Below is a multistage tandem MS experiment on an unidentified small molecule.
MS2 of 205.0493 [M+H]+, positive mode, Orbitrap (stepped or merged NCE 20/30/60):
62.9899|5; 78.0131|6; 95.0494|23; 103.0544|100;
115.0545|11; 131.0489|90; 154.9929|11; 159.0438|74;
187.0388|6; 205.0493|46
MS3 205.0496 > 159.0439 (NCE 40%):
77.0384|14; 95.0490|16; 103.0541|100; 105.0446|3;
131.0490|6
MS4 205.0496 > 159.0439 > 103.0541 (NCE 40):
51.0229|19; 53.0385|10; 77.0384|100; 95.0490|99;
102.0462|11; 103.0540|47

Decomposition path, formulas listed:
C11H9O4+ -(CH2O2)-> C10H7O2+ -(C2O2)-> C8H7+
formula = C11H8O4
smiles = Cc1c(C(=O)O)oc(=O)c2ccccc12
